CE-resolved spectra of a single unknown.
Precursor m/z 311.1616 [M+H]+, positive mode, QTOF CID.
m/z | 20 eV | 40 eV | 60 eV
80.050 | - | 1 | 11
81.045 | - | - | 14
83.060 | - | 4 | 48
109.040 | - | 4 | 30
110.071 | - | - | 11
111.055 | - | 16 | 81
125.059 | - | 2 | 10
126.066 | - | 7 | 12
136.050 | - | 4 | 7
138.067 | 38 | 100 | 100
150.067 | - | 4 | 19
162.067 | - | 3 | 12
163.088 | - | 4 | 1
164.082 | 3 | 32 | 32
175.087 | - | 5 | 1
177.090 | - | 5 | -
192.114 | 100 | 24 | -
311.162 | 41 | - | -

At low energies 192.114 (C10H14N3O+) dominates the spectrum; 138.067 (C6H8N3O+) does so at high energies.
fragments: 192.114 C10H14N3O+; 164.082 C8H10N3O+; 162.067 C8H8N3O+; 150.067 C7H8N3O+; 138.067 C6H8N3O+; 126.066 C5H8N3O+; 111.055 C5H7N2O+; 110.071 C5H8N3+
formula: C16H18N6O
smiles: Cn1ccnc(N2CCC(Nc3ccc(C#N)cn3)CC2)c1=O
